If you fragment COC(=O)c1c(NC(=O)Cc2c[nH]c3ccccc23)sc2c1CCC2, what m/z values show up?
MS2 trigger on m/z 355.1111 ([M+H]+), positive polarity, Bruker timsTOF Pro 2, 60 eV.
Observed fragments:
77.0396 5 C6H5+
103.0548 8
104.0519 3
128.0501 3 C9H6N+
130.0660 100 C9H8N+
166.0329 4 C8H8NOS+
